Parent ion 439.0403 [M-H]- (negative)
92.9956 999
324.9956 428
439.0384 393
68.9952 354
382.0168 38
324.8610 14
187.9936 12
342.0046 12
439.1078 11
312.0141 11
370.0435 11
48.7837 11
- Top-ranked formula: C16H11ClF6N4O2
- Which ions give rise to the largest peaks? 68.9952 CF3-
- What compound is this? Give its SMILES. Cn1c2c(c(=O)n(C)c1=O)C(C(F)(F)F)(C(F)(F)F)N=C(c1ccc(Cl)cc1)N2
- Which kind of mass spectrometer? Orbitrap ID-X, MSn scans merged into one pseudo-MS2
- Which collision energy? merged NCE 20/30/40/60
